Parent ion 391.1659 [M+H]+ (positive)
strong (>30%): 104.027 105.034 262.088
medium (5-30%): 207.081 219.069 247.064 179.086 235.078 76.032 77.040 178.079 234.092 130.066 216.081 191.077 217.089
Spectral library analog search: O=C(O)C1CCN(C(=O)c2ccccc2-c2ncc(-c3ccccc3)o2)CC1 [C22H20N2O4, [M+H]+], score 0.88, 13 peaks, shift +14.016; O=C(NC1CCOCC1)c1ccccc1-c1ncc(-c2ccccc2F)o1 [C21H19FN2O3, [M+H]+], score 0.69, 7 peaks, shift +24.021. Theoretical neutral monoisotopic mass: 390.1580. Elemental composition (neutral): C23H22N2O4. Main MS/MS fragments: 262.088 C17H12NO2+, 247.064 C16H9NO2+, 234.092 C16H12NO+, 219.069 C15H9NO+, 105.034 C7H5O+, 104.027 C7H4O+, 77.040 C6H5+, 76.032 C6H4+. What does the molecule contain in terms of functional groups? carboxylic acid; amide; benzene ring; piperidine. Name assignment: 1-{2-[5-(4-methylphenyl)-1,3-oxazol-2-yl]benzoyl}piperidine-4-carboxylic acid. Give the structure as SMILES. Cc1ccc(-c2cnc(-c3ccccc3C(=O)N3CCC(C(=O)O)CC3)o2)cc1. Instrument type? Bruker timsTOF Pro 2. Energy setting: 60 eV. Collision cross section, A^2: 197.4.
